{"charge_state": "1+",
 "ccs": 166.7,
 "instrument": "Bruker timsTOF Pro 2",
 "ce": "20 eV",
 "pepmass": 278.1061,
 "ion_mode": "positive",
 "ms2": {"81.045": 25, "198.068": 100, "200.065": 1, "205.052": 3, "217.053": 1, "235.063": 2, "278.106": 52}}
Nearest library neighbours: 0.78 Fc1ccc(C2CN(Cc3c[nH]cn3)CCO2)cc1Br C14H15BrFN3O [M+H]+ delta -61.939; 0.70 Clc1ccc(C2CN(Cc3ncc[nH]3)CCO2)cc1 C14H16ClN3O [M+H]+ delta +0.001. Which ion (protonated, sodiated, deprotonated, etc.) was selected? [M+H]+. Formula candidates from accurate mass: C14H16ClN3O (+2.3 ppm), C8H18ClF2N3O3 (-6.0 ppm), C9H16ClF4N3 (+7.0 ppm); 28 CHNOPSFCl formulas within 10 ppm. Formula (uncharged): C14H16ClN3O. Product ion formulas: 198.068 C10H13ClNO+, 81.045 C4H5N2+. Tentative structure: Clc1ccc(C2CN(Cc3c[nH]cn3)CCO2)cc1.
